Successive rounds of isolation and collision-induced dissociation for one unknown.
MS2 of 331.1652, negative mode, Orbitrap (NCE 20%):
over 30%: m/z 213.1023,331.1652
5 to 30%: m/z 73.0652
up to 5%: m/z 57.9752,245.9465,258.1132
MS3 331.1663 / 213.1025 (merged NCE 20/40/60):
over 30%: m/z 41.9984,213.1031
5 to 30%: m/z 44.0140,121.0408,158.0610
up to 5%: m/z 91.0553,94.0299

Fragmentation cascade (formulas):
C18H23N2O4-, minus C5H10O3 gives C13H13N2O-
Precursor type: [M-H]-. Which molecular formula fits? C18H24N2O4. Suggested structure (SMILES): CC(C)(C)OC(=O)N1CC2CC1C(C(=O)O)N2Cc1ccccc1.
